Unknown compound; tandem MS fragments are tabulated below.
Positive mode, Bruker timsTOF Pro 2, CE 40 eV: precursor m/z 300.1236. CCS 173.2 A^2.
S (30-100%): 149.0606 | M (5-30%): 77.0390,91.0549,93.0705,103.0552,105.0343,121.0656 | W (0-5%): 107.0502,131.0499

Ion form [M+H]+; neutral M computed as 300.1236 - 1.0073 = 299.1163.
My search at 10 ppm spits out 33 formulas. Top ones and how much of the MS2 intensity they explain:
C10H17N7O2S -0.4 ppm, 100%
C17H17NO4 +1.9 ppm, 100%
C14H18FNO5 -1.9 ppm, 100%
C12H18ClN5O2 +4.8 ppm, 100%
Rather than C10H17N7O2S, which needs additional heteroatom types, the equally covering C17H17NO4 is selected (+1.9 ppm, RDBE 10).
Fragment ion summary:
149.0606 C9H9O2+, loss of C8H9NO2
121.0656 C8H9O+, loss of C9H9NO3
105.0343 C7H5O+, loss of C10H13NO3; benzoyl
103.0552 C8H7+, loss of C9H11NO4
93.0705 C7H9+, loss of C10H9NO4
91.0549 C7H7+, loss of C10H11NO4; benzyl/tropylium
77.0390 C6H5+, loss of C11H13NO4; phenyl
Assign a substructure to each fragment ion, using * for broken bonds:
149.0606 *Cc1cccc2c1OCCO2
121.0656 *Cc1ccc(C(*)=O)cc1
105.0343 *C(=O)c1ccc(*)cc1
93.0705 *Cc1ccc(*)cc1
Note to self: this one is C1COc2cccc(CNCc3ccc(C(=O)O)cc3)c2O1, C17H17NO4.
